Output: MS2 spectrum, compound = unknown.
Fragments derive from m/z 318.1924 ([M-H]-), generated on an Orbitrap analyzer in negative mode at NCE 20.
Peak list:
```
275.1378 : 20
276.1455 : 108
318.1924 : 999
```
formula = C16H25N5O2
smiles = CC(C)n1c(NC2CCCCC2)nc2c1c(=O)n(C)c(=O)n2C
